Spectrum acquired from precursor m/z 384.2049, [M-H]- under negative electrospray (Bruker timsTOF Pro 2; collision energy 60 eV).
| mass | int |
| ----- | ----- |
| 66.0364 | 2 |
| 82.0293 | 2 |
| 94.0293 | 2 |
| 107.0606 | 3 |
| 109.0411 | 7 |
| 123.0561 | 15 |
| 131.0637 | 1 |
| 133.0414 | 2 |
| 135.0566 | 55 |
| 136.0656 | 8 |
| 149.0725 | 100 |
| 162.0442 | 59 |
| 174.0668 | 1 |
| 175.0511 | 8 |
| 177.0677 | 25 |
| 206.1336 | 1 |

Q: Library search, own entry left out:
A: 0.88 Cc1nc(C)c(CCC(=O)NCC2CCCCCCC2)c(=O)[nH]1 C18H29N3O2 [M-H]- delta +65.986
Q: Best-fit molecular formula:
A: C20H27N5O3
Q: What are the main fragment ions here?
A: 177.0677 C9H9N2O2-; 175.0511 C9H7N2O2-; 149.0725 C8H9N2O-; 135.0566 C7H7N2O-; 123.0561 C6H7N2O-
Q: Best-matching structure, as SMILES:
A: C1CN(C(=O)CCc2c(C)nc(C)[nH]c2=O)CCN1c1cccc(OCC)n1
Q: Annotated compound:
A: 5-{3-[4-(6-ethoxypyridin-2-yl)piperazin-1-yl]-3-oxopropyl}-2,6-dimethyl-3,4-dihydropyrimidin-4-one
